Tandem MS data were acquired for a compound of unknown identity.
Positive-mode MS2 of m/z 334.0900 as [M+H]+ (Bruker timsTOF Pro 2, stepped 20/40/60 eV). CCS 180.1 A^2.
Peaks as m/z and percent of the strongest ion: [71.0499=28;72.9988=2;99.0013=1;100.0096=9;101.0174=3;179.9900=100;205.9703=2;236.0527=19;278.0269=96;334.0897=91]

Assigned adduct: [M+H]+. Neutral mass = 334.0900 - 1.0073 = 333.0827 Da.
Taking C12H19N3O4S2 from the 78 candidates at 10 ppm (+3.1 ppm error, RDBE 5).
Main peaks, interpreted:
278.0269 C8H12N3O4S2+, loss of butene (C4H8)
236.0527 C7H14N3O2S2+, loss of C5H6O2
100.0096 C3H4N2S+, loss of C9H16NO4S
71.0499 C4H7O+, loss of C8H13N3O3S2
Product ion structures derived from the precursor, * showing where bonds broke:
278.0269 *NS(=O)(=O)c1cnc(NC(=O)C2CCCO2)s1
236.0527 *Nc1ncc(S(=O)(=O)NC(C)(C)C)s1
100.0096 *Nc1ncc(*)s1
71.0499 *C1CCCO1
What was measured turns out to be CC(C)(C)NS(=O)(=O)c1cnc(NC(=O)C2CCCO2)s1, i.e. C12H19N3O4S2.
